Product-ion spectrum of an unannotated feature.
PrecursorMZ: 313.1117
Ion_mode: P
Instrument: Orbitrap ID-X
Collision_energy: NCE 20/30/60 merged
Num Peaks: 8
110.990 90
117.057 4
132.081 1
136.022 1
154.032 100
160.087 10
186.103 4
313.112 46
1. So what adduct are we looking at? [M+H]+
2. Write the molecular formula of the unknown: C16H16N4OS
3. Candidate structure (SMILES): Cc1cc(-c2cccnc2)nn1CCNC(=O)c1ccsc1
